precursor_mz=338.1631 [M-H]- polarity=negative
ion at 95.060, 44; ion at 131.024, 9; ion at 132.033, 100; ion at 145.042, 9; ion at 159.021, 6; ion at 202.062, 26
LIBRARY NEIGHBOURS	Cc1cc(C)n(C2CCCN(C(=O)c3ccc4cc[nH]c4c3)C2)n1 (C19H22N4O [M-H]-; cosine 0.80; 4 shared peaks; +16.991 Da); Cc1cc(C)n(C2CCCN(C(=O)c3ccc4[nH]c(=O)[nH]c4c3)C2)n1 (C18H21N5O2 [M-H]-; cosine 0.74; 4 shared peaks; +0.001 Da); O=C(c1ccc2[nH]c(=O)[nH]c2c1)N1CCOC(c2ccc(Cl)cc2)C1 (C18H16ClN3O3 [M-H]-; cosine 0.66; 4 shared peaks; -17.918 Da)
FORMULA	C18H21N5O2
GROUPS	amide, benzene ring, piperidine, imidazole
SMILES	c1c(C(=O)N2CCCC(n3ccnc3CC)C2)ccc2[nH]c(=O)[nH]c12
INSTRUMENT	Bruker timsTOF Pro 2
COLLISION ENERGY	60 eV
CCS	201.0
